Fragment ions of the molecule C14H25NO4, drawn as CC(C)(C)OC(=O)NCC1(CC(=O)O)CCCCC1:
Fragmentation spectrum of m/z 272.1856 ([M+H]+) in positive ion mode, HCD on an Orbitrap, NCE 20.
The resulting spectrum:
strong (>30%): 154.123 [C9H16NO+]
medium (5-30%): 172.133 [C9H18NO2+] 216.123 [C10H18NO4+]
